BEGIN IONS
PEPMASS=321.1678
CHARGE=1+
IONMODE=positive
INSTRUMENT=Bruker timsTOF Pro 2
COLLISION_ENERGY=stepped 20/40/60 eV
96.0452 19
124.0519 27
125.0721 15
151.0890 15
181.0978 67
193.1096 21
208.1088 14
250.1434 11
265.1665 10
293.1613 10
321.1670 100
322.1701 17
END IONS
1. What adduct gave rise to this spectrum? [M+H]+
2. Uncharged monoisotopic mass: 320.1597
3. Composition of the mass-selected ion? C14H21N6O3+
4. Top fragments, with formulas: 193.1096 C9H13N4O+; 181.0978 C9H13N2O2+; 125.0721 C6H9N2O+; 124.0519 C5H6N3O+; 96.0452 C5H6NO+
5. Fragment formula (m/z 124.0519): C5H6N3O+
6. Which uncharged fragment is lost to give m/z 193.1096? C5H8N2O2
7. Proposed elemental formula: C14H20N6O3
8. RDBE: 8
9. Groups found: amide; pyrazole
10. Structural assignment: c1(C)c(C(=O)NC2COCC2Oc2cnn(CC)c2)nnn1C
